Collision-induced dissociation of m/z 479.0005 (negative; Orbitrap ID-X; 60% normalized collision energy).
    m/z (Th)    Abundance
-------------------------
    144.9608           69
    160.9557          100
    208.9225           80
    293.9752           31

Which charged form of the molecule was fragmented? [M+Cl]-
Neutral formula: C18H18Cl2N2O5S
The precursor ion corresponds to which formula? C18H18Cl3N2O5S-
Which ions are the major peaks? 293.9752 C10H10Cl2NO3S-
RDB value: 10
Deduced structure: COc1ccc(NC(=O)c2cc(S(=O)(=O)N3CCOCC3)c(Cl)cc2Cl)cc1
